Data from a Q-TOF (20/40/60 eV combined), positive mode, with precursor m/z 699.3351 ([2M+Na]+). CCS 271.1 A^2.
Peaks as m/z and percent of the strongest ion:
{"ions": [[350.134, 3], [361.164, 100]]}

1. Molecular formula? C19H22N4O2
